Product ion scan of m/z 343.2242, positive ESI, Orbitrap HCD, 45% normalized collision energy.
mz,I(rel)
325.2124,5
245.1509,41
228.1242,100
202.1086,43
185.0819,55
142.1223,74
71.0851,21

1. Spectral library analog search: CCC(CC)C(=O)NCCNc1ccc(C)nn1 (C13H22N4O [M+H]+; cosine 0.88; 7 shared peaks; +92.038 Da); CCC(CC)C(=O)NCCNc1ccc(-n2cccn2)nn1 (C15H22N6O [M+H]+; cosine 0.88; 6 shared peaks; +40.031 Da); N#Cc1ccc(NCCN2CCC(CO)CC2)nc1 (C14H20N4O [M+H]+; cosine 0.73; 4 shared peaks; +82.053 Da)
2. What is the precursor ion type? [M+H]+
3. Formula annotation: C18H26N6O
4. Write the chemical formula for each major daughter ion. 228.1242 C12H14N5+, 185.0819 C10H9N4+, 142.1223 C8H16NO+
5. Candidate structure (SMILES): CCC(CC)C(=O)NCCNc1ccc(Nc2cccc(C)n2)nn1
